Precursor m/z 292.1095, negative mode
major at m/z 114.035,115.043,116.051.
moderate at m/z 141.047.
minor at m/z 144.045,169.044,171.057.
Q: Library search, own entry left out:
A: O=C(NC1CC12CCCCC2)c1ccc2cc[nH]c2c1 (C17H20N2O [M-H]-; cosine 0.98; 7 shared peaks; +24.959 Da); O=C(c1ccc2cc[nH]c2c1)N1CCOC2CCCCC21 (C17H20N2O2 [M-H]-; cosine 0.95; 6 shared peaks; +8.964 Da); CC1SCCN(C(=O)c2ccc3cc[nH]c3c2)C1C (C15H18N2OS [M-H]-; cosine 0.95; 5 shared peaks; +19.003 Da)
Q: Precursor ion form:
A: [M-H]-
Q: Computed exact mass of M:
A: 293.1164
Q: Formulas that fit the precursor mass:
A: C11H20ClF4NO (-0.6 ppm), C17H15N3O2 (+1.2 ppm), C10H12FN9O (+6.5 ppm), C11H17F2N3O4 (-6.6 ppm); 27 CHNOPSFCl formulas within 10 ppm
Q: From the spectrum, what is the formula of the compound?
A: C17H15N3O2
Q: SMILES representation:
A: N#CCCN(Cc1ccco1)C(=O)c1ccc2cc[nH]c2c1
Q: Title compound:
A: N-(2-cyanoethyl)-N-[(furan-2-yl)methyl]-1H-indole-6-carboxamide
Q: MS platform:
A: Bruker timsTOF Pro 2
Q: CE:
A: 60 eV
Q: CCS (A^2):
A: 170.9
